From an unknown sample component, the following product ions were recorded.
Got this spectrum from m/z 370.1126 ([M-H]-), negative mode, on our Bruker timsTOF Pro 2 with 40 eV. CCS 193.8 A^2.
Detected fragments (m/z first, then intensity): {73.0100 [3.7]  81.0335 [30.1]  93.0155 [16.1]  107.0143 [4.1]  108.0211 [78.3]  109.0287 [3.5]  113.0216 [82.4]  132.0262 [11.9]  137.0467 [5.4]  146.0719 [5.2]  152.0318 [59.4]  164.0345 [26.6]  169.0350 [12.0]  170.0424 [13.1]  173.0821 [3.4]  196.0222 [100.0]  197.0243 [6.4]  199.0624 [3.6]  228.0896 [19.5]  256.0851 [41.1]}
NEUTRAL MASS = 371.1194
PRECURSOR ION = C18H14F2N5O2-
FRAGMENTS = 256.0851 C12H10N5O2-, 228.0896 C11H10N5O-, 196.0222 C9H4F2NO2-, 170.0424 C8H6F2NO-, 164.0345 C6H4N4O2-, 152.0318 C8H4F2N-, 137.0467 C5H5N4O-, 113.0216 C6H3F2-
FORMULA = C18H15F2N5O2
RDBE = 13
GROUPS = amide; benzene ring; pyridine; pyrazole; aryl fluoride
SMILES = C(NC(=O)c1cc(F)cc(F)c1)C(=O)Nc1cnn(Cc2ccncc2)c1
